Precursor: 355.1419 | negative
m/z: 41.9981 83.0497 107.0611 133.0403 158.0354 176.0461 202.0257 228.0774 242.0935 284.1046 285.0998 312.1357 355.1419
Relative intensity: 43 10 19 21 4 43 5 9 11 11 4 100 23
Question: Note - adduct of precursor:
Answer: [M-H]-
Question: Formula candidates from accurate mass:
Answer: C11H17F5N8 (-1.3 ppm), C18H20N4O4 (+2.0 ppm), C17H25ClN2O4 (-3.1 ppm), C14H28O8S (-3.7 ppm), C12H21N8O3P (+4.9 ppm); 32 CHNOPSFCl formulas within 5 ppm
Question: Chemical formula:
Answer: C18H20N4O4
Question: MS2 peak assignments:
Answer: 312.1357 C17H18N3O3-; 176.0461 C8H6N3O2-; 41.9981 CNO-
Question: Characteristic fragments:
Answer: 41.9981 = cyanate
Question: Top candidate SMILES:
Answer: Cc1cc(C(=O)NC2C3CCOC3C23CCC3)nc2[nH]c(=O)[nH]c(=O)c12
Question: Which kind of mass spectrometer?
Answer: Orbitrap ID-X
Question: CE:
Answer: 45% (normalized)
